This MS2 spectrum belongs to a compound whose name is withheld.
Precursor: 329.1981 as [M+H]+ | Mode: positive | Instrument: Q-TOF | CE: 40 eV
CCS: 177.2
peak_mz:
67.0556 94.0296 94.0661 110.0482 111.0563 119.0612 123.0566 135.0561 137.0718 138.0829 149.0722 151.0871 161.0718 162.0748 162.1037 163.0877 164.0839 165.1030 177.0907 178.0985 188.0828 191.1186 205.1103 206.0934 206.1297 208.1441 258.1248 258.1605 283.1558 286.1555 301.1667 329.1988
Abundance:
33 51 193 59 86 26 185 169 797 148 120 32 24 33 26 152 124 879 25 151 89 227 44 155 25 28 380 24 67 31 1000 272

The [M+H]+ assignment implies a neutral mass of 329.1981 - 1.0073 = 328.1908 Da.
Of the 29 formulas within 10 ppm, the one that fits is C18H24N4O2 (+2.7 ppm, RDBE 9).
Annotated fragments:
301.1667 C16H21N4O2+, loss of ethylene (C2H4)
258.1248 C14H16N3O2+, loss of C4H9N
206.0934 C10H12N3O2+, loss of C8H13N
191.1186 C11H15N2O+, loss of C7H10N2O
165.1030 C9H13N2O+, loss of C9H12N2O
137.0718 C7H9N2O+, loss of C11H16N2O
135.0561 C7H7N2O+, loss of C11H18N2O
123.0566 C6H7N2O+, loss of C12H18N2O
94.0661 C6H8N+, loss of C12H17N3O2
Here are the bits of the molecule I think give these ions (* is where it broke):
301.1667 *Oc1cccc(N2CCN(C(=O)C3(C#N)CCCC3)CC2)n1
206.0934 *Oc1cccc(N2CCN(C(*)=O)CC2)n1
94.0661 *C1(C#N)CCCC1
The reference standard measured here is 1-[4-(6-ethoxypyridin-2-yl)piperazine-1-carbonyl]cyclopentane-1-carbonitrile, C18H24N4O2, CCOc1cccc(N2CCN(C(=O)C3(C#N)CCCC3)CC2)n1.
